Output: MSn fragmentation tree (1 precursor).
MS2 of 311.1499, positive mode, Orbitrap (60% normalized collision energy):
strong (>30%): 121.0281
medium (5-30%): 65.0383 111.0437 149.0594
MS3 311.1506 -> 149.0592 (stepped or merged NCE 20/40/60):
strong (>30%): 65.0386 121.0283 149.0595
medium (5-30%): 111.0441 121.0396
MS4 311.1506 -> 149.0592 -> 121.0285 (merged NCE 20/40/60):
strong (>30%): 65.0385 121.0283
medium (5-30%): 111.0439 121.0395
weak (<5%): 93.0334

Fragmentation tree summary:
C17H19N4O2+ -(C8H10N4)-> C9H9O2+ -(C2H4)-> C7H5O2+
Which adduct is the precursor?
[M+H]+
Formula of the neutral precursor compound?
C17H18N4O2
Annotation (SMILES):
CCOc1ccc(C(=O)Nc2nc3cccnc3n2CC)cc1
